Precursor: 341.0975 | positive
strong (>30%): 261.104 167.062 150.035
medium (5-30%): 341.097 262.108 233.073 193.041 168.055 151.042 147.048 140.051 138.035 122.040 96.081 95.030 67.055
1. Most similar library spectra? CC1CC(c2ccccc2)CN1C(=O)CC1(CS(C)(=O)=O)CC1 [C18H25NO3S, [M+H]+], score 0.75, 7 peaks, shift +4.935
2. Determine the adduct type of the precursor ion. [M+H]+
3. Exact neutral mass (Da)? 340.0893
4. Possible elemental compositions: C17H19Cl2FN2 (-2.1 ppm), C15H17FN2O4S (+2.7 ppm), C13H19F3N2OS2 (+3.3 ppm), C10H17F5N2O3S (+6.5 ppm), C14H25ClO3S2 (-9.2 ppm); 100 CHNOPSFCl formulas within 10 ppm
5. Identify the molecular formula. C15H17FN2O4S
6. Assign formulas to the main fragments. 261.104 C14H14FN2O2+, 233.073 C12H10FN2O2+, 193.041 C9H6FN2O2+, 167.062 C8H8FN2O+, 147.048 C6H11O2S+, 95.030 C6H4F+, 67.055 C5H7+
7. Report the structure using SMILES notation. CS(=O)(=O)CC1(Cc2nc(COc3cccc(F)c3)no2)CC1
8. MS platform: Bruker timsTOF Pro 2
9. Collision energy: stepped 20/40/60 eV
10. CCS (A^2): 171.7
